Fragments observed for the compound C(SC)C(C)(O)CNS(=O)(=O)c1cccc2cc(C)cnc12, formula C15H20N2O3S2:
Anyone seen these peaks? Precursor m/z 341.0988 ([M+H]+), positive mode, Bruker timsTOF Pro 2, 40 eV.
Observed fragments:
70.066	3	C4H8N+
101.043	3	C5H9S+
115.055	15
142.066	100	C10H8N+
190.033	5	C10H8NOS+
206.028	37	C10H8NO2S+
235.055	2	C11H11N2O2S+
275.086	4	C14H15N2O2S+
